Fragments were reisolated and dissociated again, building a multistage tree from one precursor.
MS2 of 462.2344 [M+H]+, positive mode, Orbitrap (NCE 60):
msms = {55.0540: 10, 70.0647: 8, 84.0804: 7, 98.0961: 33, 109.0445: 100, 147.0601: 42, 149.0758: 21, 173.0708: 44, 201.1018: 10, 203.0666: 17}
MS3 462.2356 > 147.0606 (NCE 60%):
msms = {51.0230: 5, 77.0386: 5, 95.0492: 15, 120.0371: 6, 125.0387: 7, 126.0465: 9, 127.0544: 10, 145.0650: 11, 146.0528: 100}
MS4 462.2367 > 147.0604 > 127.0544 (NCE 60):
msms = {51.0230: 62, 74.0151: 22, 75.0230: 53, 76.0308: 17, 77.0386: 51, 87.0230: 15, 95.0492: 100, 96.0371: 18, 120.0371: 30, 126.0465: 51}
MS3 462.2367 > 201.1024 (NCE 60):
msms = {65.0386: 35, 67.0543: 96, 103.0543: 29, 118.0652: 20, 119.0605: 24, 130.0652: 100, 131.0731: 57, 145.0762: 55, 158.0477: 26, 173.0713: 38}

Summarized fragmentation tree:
C28H30F2N3O+ -(C18H22FN3O)-> C10H8F+ -(FH)-> C10H7+
C28H30F2N3O+ -(C16H17F2N)-> C12H13N2O+
Question: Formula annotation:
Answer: C28H29F2N3O
Question: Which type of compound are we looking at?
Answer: Benzene and substituted derivatives / Diphenylmethanes
Question: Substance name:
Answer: pimozide
Question: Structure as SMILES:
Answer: O=c1[nH]c2ccccc2n1C1CCN(CCCC(c2ccc(F)cc2)c2ccc(F)cc2)CC1
